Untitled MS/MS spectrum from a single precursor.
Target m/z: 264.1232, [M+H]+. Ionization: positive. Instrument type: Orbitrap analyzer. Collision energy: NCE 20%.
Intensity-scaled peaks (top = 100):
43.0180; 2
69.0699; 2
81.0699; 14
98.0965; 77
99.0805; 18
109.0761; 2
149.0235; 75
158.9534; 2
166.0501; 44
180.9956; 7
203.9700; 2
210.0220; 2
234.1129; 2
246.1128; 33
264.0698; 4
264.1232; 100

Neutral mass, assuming [M+H]+: 264.1232 - 1.0073 = 263.1159 Da.
Of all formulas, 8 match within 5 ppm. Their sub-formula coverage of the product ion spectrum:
C14H17NO4 +0.6 ppm, 95%
C12H19F2NOS +1.5 ppm, 95%
C7H17N7O2S -2.0 ppm, 41%
C9H18ClN5O2 +3.9 ppm, 41%
C8H18N5O3P +4.6 ppm, 41%
Coverage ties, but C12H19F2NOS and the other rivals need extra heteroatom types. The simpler C14H17NO4 is right (+0.6 ppm; RDBE 7).
Explained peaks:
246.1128 C14H16NO3+, loss of water (H2O)
166.0501 C8H8NO3+, loss of C6H10O
149.0235 C8H5O3+, loss of C6H13NO
99.0805 C6H11O+, loss of C8H7NO3
98.0965 C6H12N+, loss of C8H6O4
81.0699 C6H9+, loss of C8H9NO4
Matched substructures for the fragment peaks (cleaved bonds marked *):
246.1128 *C(=O)c1ccc(C(=O)NC2CCOC2(C)C)cc1
166.0501 *NC(=O)c1ccc(C(=O)O)cc1
149.0235 *C(=O)c1ccc(C(=O)O)cc1
99.0805 *C1CCOC1(C)C
The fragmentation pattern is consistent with CC1(C)OCCC1NC(=O)c1ccc(C(=O)O)cc1, formula C14H17NO4.
